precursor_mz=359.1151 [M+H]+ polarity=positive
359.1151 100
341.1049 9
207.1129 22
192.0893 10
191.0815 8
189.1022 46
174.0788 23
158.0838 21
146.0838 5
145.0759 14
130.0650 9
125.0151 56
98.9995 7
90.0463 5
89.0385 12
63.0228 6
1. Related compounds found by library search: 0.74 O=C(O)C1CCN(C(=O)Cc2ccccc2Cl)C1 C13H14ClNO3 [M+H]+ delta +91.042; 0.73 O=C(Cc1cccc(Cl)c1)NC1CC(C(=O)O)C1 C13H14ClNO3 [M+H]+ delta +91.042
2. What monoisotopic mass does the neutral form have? 358.1084
3. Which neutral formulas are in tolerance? C7H19ClF4N8S (+0.1 ppm), C14H20Cl2N6O (+0.7 ppm), C19H19ClN2O3 (-1.7 ppm), C16H22O7S (-2.2 ppm); 54 CHNOPSFCl formulas within 5 ppm
4. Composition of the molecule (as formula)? C19H19ClN2O3
5. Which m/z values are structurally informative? 125.0151 = chlorobenzyl
6. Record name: 2-(4-chlorophenyl)-N-[4-methoxy-3-(2-oxopyrrolidin-1-yl)phenyl]acetamide
7. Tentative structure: COc1ccc(NC(=O)Cc2ccc(Cl)cc2)cc1N1CCCC1=O
8. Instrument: Orbitrap ID-X, MSn scans merged into one pseudo-MS2
9. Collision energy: stepped or merged NCE 20/40/45/60
